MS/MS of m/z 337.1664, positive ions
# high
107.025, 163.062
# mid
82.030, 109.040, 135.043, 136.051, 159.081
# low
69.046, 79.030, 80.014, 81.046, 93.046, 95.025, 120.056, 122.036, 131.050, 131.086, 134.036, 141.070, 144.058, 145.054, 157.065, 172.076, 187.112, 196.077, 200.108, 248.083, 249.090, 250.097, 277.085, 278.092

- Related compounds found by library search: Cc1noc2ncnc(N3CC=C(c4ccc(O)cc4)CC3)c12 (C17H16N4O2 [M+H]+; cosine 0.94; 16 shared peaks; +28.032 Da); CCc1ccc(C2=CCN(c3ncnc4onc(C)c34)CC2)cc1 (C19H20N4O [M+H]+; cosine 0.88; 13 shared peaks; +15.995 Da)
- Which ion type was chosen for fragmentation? [M+H]+
- Formula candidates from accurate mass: C13H25ClF4N2O (-0.1 ppm), C19H20N4O2 (+1.5 ppm), C19H28OS2 (+2.9 ppm), C11H24F4N4OS (-4.7 ppm), C13H24F4O5 (+9.3 ppm); 44 CHNOPSFCl formulas within 10 ppm
- What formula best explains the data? C19H20N4O2
- Identify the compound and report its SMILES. c12ncnc(N3CC=C(c4ccc(OCC)cc4)CC3)c1c(C)no2
- Instrument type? Bruker timsTOF Pro 2
- Energy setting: 40 eV
- CCS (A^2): 189.3
